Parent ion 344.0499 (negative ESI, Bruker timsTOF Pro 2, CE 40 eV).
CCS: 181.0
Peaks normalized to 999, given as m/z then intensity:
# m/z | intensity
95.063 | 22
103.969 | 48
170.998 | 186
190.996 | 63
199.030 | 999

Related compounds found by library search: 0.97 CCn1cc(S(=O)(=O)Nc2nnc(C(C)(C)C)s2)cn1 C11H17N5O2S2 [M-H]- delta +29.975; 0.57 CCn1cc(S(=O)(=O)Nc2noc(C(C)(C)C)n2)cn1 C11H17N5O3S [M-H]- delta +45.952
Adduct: [M-H]-
What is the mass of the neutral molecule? 345.0565
Candidate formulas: C11H15N5O4S2 (+1.8 ppm), C8H14ClF2N7O2S (-4.2 ppm), C11H10ClF2N7O2 (+5.6 ppm), C11H9F6N3O3 (+6.9 ppm), C13H19ClF3NS2 (-8.0 ppm); 107 CHNOPSFCl formulas within 10 ppm
Which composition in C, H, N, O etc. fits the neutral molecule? C11H15N5O4S2
Which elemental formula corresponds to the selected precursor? C11H14N5O4S2-
Compound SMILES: CCn1cc(S(=O)(=O)Nc2nnc(CCC(=O)OC)s2)cn1
